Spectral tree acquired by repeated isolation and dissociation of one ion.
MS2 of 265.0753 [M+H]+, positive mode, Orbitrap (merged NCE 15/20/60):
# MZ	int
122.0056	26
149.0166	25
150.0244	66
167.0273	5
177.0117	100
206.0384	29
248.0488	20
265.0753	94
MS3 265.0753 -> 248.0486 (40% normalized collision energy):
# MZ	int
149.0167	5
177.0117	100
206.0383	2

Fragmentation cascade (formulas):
C11H13N4O2S+ -(H3N)-> C11H10N3O2S+
Question: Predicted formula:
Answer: C11H12N4O2S
Question: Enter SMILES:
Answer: NC(=O)CCNC(=O)c1ccc2nc(N)sc2c1
